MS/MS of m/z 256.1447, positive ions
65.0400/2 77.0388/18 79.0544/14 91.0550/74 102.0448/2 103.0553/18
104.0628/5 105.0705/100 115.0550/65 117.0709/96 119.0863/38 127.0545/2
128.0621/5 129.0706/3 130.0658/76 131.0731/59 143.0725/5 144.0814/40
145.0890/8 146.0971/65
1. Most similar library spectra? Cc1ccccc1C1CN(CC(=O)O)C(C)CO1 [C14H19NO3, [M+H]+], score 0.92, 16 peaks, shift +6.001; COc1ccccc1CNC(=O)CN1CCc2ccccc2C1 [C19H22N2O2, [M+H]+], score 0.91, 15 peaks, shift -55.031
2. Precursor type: [M+H]+
3. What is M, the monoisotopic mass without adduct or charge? 255.1372
4. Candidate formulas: C15H17N3O (+1.0 ppm), C12H18FN3O2 (-3.5 ppm), C13H22NO2P (-5.5 ppm); 11 CHNOPSFCl formulas within 10 ppm
5. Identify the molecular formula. C15H17N3O
6. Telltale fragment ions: 91.0550 = benzyl/tropylium; 77.0388 = phenyl
7. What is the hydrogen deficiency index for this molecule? 9
8. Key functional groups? tertiary amine; benzene ring
9. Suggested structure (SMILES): c1ccc2c(c1)CCN(Cc1nnc(C3CC3)o1)C2
10. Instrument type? Bruker timsTOF Pro 2
11. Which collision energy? 60 eV
12. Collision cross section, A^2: 163.2
